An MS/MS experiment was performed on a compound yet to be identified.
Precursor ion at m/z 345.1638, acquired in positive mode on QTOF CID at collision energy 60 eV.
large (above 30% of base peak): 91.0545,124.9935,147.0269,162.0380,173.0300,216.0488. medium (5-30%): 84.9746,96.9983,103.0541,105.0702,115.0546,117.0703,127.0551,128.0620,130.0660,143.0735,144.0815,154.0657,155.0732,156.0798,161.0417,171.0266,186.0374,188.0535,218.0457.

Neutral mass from [M+H]+: 345.1638 - 1.0073 = 344.1565 Da.
Even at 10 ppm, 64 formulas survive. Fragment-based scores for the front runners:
C10H26FN6O2PS +1.6 ppm, 80%
C19H24N2O2S +2.0 ppm, 99%
C11H20N8O5 +2.5 ppm, 78%
C16H22F2N2O4 +5.1 ppm, 86%
C19H24N2O2S explains the most fragment signal, so it is taken as the formula (+2.0 ppm, 9 rings plus double bonds).
Reading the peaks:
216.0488 C12H10NOS+, loss of C7H15NO
188.0535 C11H10NS+, loss of C8H15NO2
124.9935 C5H3NOS+, loss of C14H22NO
105.0702 C8H9+, loss of C11H16N2O2S
103.0541 C8H7+, loss of C11H18N2O2S
96.9983 C4H3NS+, loss of C15H22NO2
91.0545 C7H7+, loss of C12H18N2O2S; benzyl/tropylium
The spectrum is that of N-[1-(oxolan-3-yl)propyl]-2-(2-phenylethyl)-1,3-thiazole-4-carboxamide, C19H24N2O2S, SMILES CCC(NC(=O)c1csc(CCc2ccccc2)n1)C1CCOC1.
